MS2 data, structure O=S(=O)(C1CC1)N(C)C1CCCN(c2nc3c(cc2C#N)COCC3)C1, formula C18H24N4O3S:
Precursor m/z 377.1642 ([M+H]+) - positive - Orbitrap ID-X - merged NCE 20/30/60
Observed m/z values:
[377.1638,18%] C18H25N4O3S+ | [246.0694,2%] | [242.1285,100%] C14H16N3O+ | [214.0977,12%] C12H12N3O+ | [212.1183,40%] C13H14N3+ | [195.0918,4%] C13H11N2+ | [188.0820,17%] C10H10N3O+ | [184.0871,11%] C11H10N3+ | [158.0713,9%] C9H8N3+ | [91.0542,6%]
